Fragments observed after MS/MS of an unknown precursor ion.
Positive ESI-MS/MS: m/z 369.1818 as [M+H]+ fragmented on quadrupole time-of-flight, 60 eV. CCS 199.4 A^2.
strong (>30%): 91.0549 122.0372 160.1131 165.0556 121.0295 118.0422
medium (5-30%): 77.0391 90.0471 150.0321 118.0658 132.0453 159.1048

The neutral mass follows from [M+H]+ as 369.1818 - 1.0073 = 368.1745 Da.
67 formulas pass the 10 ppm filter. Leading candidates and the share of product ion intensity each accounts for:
C18H25FN2O5 -0.6 ppm, 100%
C14H24N8O2S +0.6 ppm, 100%
C21H24N2O4 +2.5 ppm, 100%
Parsimony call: C21H24N2O4 (+2.5 ppm, RDBE 11) beats C18H25FN2O5, which covers the fragments equally but needs more heteroatom kinds.
Candidate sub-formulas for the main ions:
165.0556 C9H9O3+, loss of C12H16N2O
160.1131 C11H14N+, loss of C10H11NO4
122.0372 C7H6O2+, loss of C14H19N2O2
121.0295 C7H5O2+, loss of C14H20N2O2
118.0422 C8H6O+, loss of C13H19N2O3
91.0549 C7H7+, loss of C14H18N2O4; benzyl/tropylium
77.0391 C6H5+, loss of C15H20N2O4; phenyl
Candidate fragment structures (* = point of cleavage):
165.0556 *C(=O)c1cccc(OC)c1OC
118.0422 *Cc1ccc(C(*)=O)cc1
91.0549 *Cc1ccc(*)cc1
77.0391 *c1ccc(*)cc1
The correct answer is 2,3-dimethoxy-N-{[4-(pyrrolidine-1-carbonyl)phenyl]methyl}benzamide, C21H24N2O4, SMILES COc1cccc(C(=O)NCc2ccc(C(=O)N3CCCC3)cc2)c1OC.
